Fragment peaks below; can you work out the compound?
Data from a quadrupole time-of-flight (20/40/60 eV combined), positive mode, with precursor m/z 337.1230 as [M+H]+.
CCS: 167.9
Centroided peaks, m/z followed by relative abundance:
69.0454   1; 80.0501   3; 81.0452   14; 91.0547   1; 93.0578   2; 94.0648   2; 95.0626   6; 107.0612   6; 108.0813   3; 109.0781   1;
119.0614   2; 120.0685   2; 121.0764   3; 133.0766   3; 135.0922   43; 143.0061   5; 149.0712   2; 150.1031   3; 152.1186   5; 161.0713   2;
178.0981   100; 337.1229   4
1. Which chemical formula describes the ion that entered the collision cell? C16H19ClFN4O+
2. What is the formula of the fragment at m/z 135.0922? C8H11N2+
3. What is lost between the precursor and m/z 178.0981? C7H7ClFN
4. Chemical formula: C16H18ClFN4O
5. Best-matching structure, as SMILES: O=C(NCc1ccc(Cl)cc1F)N1CCC(c2ccn[nH]2)CC1
6. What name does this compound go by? N-[(4-chloro-2-fluorophenyl)methyl]-4-(1H-pyrazol-5-yl)piperidine-1-carboxamide
